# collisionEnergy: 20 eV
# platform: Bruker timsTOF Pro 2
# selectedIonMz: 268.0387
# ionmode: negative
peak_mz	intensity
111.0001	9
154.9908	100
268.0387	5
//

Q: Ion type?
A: [M-H]-
Q: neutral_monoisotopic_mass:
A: 269.0455
Q: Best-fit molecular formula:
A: C12H12ClNO4
Q: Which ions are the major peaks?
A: 111.0001 C6H4Cl-
Q: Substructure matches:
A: carboxylic acid; amide; benzene ring; morpholine; aryl chloride
Q: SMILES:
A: OC(=O)C1COCCN1C(=O)c1cccc(Cl)c1
